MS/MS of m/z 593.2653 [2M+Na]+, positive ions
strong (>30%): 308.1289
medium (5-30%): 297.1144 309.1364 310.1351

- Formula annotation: C15H16FN5
- Which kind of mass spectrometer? Bruker timsTOF Pro 2
- Energy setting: 20/40/60 eV combined
- CCS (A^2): 245.6
